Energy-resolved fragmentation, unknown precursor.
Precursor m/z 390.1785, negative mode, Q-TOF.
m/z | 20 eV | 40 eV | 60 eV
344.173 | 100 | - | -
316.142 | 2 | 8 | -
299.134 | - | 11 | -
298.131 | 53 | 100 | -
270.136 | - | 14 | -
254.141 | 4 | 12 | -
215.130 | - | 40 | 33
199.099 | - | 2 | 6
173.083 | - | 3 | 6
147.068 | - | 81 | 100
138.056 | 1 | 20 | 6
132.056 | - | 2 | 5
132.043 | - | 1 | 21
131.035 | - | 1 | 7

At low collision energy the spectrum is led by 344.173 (C17H22N5O3-); at high energy, 147.068 (C7H7N4-) takes over.
ADDUCT	[M+HCOO]-
FRAGMENTS	344.173 C17H22N5O3-; 298.131 C15H16N5O2-; 270.136 C14H16N5O-; 254.141 C14H16N5-; 215.130 C12H15N4-; 147.068 C7H7N4-; 138.056 C7H8NO2-
FORMULA	C17H23N5O3
SMILES	C1(C(=O)NCC(=O)OCC)CCN(c2ccnc3c2cnn3C)CC1
